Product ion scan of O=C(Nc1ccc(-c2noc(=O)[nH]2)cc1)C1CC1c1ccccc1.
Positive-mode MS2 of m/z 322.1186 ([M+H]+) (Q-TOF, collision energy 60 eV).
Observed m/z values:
127.0545:100
115.0549:55
91.0552:32
117.0705:28
126.0467:12
77.0393:8
107.0618:6
130.0651:4
117.0573:4
78.0340:3
155.0611:3
101.0402:2
